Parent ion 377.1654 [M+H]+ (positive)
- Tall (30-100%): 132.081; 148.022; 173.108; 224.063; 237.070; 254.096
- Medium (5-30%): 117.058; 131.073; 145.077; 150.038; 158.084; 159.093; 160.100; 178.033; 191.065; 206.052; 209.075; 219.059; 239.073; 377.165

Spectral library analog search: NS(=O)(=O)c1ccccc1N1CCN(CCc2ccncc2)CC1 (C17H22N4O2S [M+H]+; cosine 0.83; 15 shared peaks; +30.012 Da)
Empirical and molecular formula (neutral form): C18H24N4O3S
Formula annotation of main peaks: 254.096 C11H16N3O2S+, 237.070 C11H13N2O2S+, 178.033 C9H8NOS+, 173.108 C11H13N2+, 160.100 C10H12N2+, 150.038 C8H8NS+, 148.022 C8H6NS+, 132.081 C9H10N+
Putative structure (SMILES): NS(=O)(=O)c1ccccc1N1CCN(Cc2noc3c2CCCC3)CC1
Instrument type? Bruker timsTOF Pro 2
Which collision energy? 40 eV
CCS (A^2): 188.9
